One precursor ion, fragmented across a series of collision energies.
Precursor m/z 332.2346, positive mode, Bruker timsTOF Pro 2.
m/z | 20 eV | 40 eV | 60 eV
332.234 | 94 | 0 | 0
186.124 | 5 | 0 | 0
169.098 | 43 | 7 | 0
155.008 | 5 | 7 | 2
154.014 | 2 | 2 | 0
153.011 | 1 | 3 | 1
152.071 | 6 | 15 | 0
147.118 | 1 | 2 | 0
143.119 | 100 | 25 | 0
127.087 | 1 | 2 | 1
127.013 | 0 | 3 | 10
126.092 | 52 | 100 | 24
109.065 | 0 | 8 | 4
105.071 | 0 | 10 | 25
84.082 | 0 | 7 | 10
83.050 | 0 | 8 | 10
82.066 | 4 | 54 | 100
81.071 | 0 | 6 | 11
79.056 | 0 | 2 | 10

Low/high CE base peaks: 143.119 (C7H15N2O+) / 82.066 (C5H8N+).
Q: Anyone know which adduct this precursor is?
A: [M+H]+
Q: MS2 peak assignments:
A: 169.098 C8H13N2O2+, 152.071 C8H10NO2+, 143.119 C7H15N2O+, 126.092 C7H12NO+, 84.082 C5H10N+, 83.050 C5H7O+, 82.066 C5H8N+, 81.071 C6H9+
Q: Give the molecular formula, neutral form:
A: C19H29N3O2
Q: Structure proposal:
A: Cc1ccc(C(C)(C)CNC(=O)N2CCC(CC(N)=O)CC2)cc1
Q: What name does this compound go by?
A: 4-(carbamoylmethyl)-N-[2-methyl-2-(4-methylphenyl)propyl]piperidine-1-carboxamide
